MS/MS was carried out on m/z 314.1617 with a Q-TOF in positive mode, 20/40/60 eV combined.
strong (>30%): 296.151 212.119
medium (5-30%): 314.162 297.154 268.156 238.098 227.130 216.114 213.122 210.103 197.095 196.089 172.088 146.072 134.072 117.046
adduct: [M+H]+
neutral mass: 313.1539
precursor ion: C16H20N5O2+
fragments: 296.151 C16H18N5O+; 227.130 C13H15N4+; 212.119 C13H14N3+; 146.072 C8H8N3+; 134.072 C7H8N3+
neutral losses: H2O (water) to 296.151
formula: C16H19N5O2
rdbe: 10
groups: alcohol; aniline nitrogen; nitrile; pyridine; piperidine
smiles: Cc1noc(CC2(O)CCCN(c3nccc(C)c3C#N)C2)n1
